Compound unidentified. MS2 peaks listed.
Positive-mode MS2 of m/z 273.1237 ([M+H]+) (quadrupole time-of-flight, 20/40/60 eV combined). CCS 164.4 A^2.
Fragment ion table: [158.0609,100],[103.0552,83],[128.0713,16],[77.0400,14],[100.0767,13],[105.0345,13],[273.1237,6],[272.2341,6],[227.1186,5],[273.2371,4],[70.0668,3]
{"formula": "C15H16N2O3", "smiles": "O=C(O)C1CCCN1Cc1ncc(-c2ccccc2)o1", "name": "1-[(5-phenyl-1,3-oxazol-2-yl)methyl]pyrrolidine-2-carboxylic acid"}
